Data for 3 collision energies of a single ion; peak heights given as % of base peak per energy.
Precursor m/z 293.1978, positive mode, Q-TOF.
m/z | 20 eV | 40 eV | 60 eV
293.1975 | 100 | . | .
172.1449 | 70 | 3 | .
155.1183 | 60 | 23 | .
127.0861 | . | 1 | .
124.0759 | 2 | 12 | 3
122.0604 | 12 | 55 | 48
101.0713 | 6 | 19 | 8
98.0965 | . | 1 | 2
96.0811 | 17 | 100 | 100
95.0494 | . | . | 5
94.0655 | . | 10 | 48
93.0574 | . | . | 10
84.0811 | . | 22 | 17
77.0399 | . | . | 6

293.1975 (C15H25N4O2+) is most intense at low collision energy but is overtaken by 96.0811 (C6H10N+) at high collision energy.
1. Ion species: [M+H]+
2. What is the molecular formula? C15H24N4O2
3. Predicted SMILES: CNC(=O)CN1CCC(NCc2nc(C)ccc2O)CC1
